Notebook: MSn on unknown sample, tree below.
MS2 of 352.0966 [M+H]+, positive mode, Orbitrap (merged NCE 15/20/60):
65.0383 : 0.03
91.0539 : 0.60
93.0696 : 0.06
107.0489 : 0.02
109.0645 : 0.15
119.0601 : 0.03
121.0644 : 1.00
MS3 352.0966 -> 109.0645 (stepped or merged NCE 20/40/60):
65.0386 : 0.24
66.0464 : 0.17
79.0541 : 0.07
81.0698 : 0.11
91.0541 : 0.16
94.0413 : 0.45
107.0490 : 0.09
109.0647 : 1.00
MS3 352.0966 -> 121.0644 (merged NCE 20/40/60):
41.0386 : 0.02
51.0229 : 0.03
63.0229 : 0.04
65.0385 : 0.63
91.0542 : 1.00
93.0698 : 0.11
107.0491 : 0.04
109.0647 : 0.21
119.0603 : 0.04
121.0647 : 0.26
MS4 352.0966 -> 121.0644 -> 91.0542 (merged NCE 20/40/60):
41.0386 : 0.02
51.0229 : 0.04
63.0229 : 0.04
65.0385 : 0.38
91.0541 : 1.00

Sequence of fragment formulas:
C15H18N3O5S+ -(C8H9N3O4S)-> C7H9O+
C15H18N3O5S+ -(C7H9N3O4S)-> C8H9O+ -(CH2O)-> C7H7+
Molecular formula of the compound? C15H17N3O5S
SMILES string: c1cccc(CN(C2CC2)S(=O)(=O)c2[nH]ncc2C(=O)O)c1OC
